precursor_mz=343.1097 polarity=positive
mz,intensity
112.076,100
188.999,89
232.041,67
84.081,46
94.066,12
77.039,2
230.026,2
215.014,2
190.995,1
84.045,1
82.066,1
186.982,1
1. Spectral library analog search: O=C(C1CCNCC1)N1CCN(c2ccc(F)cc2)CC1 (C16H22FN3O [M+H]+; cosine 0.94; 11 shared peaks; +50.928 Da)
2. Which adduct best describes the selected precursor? [M+H]+
3. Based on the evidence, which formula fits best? C15H20Cl2N4O
4. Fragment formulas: 232.041 C9H12Cl2N3+; 188.999 C7H7Cl2N2+; 112.076 C6H10NO+; 94.066 C6H8N+; 84.081 C5H10N+
5. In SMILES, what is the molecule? O=C(C1CCNCC1)N1CCN(c2ncc(Cl)cc2Cl)CC1
6. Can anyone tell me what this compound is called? 1-(3,5-dichloropyridin-2-yl)-4-(piperidine-4-carbonyl)piperazine
7. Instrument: Bruker timsTOF Pro 2
8. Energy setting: 40 eV
9. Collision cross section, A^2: 184.1
